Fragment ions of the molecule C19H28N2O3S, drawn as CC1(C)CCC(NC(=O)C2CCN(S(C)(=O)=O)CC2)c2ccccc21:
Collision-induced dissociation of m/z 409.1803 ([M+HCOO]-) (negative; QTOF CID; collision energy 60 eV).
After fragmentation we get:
mz,intensity,formula
63.962,4,O2S-
78.974,35,HNO2S-
78.985,5,CH3O2S-
93.997,100,CH4NO2S-
125.070,4,C6H9N2O-
283.178,2,
285.197,23,C18H25N2O-
